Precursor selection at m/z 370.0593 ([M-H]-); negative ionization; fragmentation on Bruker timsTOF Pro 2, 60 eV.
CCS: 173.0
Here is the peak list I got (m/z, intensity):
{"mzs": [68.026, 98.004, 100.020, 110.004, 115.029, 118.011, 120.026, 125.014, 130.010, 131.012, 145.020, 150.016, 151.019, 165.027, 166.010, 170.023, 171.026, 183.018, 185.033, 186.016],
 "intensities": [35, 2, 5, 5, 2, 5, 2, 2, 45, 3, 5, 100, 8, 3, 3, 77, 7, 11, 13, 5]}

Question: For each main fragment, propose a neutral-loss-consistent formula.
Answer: 170.023 C8H3F3N-; 150.016 C8H2F2N-; 130.010 C8HFN-; 100.020 C7H2N-; 68.026 C2H2N3-
Question: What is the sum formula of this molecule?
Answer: C14H12F3N5O2S
Question: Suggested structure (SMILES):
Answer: N#Cc1ccc(S(=O)(=O)NC2CCCn3ncnc32)c(C(F)(F)F)c1
Question: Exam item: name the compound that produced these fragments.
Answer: 4-cyano-N-{5H,6H,7H,8H-[1,2,4]triazolo[1,5-a]pyridin-8-yl}-2-(trifluoromethyl)benzene-1-sulfonamide
